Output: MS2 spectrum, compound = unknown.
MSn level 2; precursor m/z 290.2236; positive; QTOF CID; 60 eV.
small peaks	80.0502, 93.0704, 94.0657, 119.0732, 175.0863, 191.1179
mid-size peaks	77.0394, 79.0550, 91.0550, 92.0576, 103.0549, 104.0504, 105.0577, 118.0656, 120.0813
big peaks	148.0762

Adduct [M+H]+ -> M = 290.2236 - 1.0073 = 289.2163 Da
10 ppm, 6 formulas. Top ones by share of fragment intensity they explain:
C14H28FN3O2 -0.8 ppm, 4%
C15H32NO2P -2.6 ppm, 0%
C17H27N3O +3.2 ppm, 96%
C16H32ClNO -3.2 ppm, 0%
C10H24FN9 +8.5 ppm, 22%
Formula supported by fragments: C17H27N3O, +3.2 ppm, RDBE 6.
Given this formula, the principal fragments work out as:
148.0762 C9H10NO+, loss of C8H18N2
120.0813 C8H10N+, loss of C9H18N2O
118.0656 C8H8N+, loss of C9H20N2O
105.0577 C7H7N+, loss of C10H21N2O
104.0504 C7H6N+, loss of C10H22N2O
103.0549 C8H7+, loss of C9H21N3O
91.0550 C7H7+, loss of C10H21N3O
79.0550 C6H7+, loss of C11H21N3O
77.0394 C6H5+, loss of C11H23N3O; phenyl
Pretty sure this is CC1CCN(CCNC(=O)c2ccc(N(C)C)cc2)CC1 - formula checks out as C17H27N3O.
